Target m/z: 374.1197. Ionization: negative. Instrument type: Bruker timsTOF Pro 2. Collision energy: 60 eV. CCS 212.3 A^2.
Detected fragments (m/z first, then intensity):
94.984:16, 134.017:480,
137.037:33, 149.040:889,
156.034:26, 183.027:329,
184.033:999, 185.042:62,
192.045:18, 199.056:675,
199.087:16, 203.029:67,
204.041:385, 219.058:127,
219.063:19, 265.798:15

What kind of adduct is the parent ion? [M-H]-. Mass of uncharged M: 375.1282. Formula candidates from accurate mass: C12H23F2N3O6S (-1.6 ppm), C20H19F2NO4 (-3.3 ppm), C12H20F3N3O7 (+4.4 ppm), C17H23ClFNO5 (+5.6 ppm); 102 CHNOPSFCl formulas within 10 ppm. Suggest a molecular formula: C20H19F2NO4. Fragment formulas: 199.056 C13H8FO-; 184.033 C12H5FO-; 149.040 C9H6FO-; 134.017 C8H3FO-. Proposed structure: COc1ccc(-c2ccc(C(=O)N3CCC(C(=O)O)CC3)c(F)c2)c(F)c1. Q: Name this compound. 1-{2',3-difluoro-4'-methoxy-[1,1'-biphenyl]-4-carbonyl}piperidine-4-carboxylic acid.
